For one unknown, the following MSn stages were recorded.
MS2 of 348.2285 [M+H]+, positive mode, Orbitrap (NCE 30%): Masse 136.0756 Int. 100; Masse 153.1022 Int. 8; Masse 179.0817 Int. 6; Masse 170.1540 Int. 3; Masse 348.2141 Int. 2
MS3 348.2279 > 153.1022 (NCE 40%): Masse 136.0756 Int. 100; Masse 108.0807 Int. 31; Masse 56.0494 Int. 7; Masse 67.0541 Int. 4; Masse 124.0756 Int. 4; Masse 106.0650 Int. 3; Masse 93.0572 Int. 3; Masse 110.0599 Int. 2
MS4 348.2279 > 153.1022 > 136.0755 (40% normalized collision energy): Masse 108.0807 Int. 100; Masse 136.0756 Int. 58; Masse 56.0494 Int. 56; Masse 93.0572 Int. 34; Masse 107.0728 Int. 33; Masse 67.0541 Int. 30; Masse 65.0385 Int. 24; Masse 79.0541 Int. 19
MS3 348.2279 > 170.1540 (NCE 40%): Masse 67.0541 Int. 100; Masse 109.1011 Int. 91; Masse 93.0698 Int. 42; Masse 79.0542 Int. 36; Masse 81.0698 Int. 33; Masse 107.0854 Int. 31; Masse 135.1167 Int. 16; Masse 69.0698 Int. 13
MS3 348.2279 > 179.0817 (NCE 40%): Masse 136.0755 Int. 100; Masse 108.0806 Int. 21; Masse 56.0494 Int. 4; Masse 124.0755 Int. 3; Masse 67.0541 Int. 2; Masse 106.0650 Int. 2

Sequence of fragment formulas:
C19H30N3O3+ -(C11H17NO2)-> C8H13N2O+ -(H3N)-> C8H10NO+
C19H30N3O3+ -(C9H10N2O2)-> C10H20NO+
C19H30N3O3+ -(C10H19NO)-> C9H11N2O2+
Question: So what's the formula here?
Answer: C19H29N3O3
Question: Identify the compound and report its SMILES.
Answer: Cc1ccc(CNC(=O)NC2CCC3(CCOCC3)CC2)c(=O)n1C
